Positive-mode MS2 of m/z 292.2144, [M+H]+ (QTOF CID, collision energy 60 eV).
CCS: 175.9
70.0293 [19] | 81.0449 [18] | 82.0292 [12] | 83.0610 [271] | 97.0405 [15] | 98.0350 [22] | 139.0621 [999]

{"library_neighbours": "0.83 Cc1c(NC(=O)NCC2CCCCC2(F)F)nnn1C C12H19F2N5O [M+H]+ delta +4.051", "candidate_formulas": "C14H30ClN3O (-2.1 ppm), C15H25N5O (+4.2 ppm), C15H33NS2 (+5.8 ppm), C12H29N5OS (-7.4 ppm); 7 CHNOPSFCl formulas within 10 ppm", "formula": "C15H25N5O", "fragments": "139.0621 C5H7N4O+, 83.0610 C4H7N2+", "smiles": "Cc1c(NC(=O)N(CC2CCCCC2)C2CC2)nnn1C"}
